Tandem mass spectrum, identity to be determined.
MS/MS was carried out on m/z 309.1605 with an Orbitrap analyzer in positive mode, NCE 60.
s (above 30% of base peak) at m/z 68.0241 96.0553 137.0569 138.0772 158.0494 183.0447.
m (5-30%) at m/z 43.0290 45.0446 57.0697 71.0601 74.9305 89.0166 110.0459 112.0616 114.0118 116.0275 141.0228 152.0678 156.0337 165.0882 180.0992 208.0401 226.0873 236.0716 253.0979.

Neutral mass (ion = [M+H]+): 309.1605 - 1.0073 = 308.1532 Da.
Candidates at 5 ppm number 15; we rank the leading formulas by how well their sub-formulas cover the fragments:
C12H20N8S +0.2 ppm, 98%
C10H22FN6O2P +2.1 ppm, 81%
C11H22ClFN6O +1.5 ppm, 63%
Selected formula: C12H20N8S (error +0.2 ppm, RDBE 7).
Can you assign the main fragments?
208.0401 C6H6N7S+, loss of C6H15N
138.0772 C5H8N5+, loss of C7H13N3S
116.0275 C3H6N3S+, loss of C9H15N5
114.0118 C3H4N3S+, loss of C9H17N5
68.0241 C2H2N3+, loss of C10H19N5S
The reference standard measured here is N2-TERT-BUTYL-N4-ETHYL-6-[3-(METHYLSULFANYL)-1H-1,2,4-TRIAZOL-1-YL]-1,3,5-TRIAZINE-2,4-DIAMINE, C12H20N8S, CCNc1nc(NC(C)(C)C)nc(-n2cnc(SC)n2)n1.
